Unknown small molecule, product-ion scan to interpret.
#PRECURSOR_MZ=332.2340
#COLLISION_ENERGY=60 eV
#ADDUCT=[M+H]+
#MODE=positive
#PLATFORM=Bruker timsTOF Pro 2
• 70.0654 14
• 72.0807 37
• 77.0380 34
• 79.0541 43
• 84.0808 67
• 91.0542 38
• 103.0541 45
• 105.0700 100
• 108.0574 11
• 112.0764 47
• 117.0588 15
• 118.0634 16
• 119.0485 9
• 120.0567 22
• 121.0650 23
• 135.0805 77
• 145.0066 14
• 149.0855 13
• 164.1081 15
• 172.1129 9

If [M+H]+ is correct, the neutral compound is 332.2340 - 1.0073 = 331.2267 Da.
14 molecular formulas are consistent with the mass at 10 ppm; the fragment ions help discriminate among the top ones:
C12H29N9S +0.2 ppm, 82%
C19H29N3O2 +2.3 ppm, 98%
C12H26FN9O +6.9 ppm, 83%
C14H27F2N7 -8.7 ppm, 83%
C17H28F3N3 +9.6 ppm, 68%
Peak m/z 149.0855 is consistent with C9H11NO+, a subformula of C19H29N3O2 but not of C14H27F2N7.
Highest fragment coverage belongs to C19H29N3O2, which deviates by +2.3 ppm and has RDBE 7.
Top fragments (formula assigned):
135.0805 C9H11O+, loss of C10H19N3O
112.0764 C6H10NO+, loss of C13H20N2O
105.0700 C8H9+, loss of C11H21N3O2
103.0541 C8H7+, loss of C11H23N3O2
91.0542 C7H7+, loss of C12H23N3O2; benzyl/tropylium
84.0808 C5H10N+, loss of C14H20N2O2; tetrahydropyridinium (piperidine type)
79.0541 C6H7+, loss of C13H23N3O2
77.0380 C6H5+, loss of C13H25N3O2; phenyl
72.0807 C4H10N+, loss of C15H20N2O2
Cleaved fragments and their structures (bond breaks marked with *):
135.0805 *CC(*)c1ccccc1OC
112.0764 *C1CCC(=O)N(C)C1
84.0808 *C(*)N1CCCC1
79.0541 *c1ccccc1*
Compound: N1(C(CNC2CCC(=O)N(C)C2)c2ccccc2OC)CCCC1; Formula: C19H29N3O2
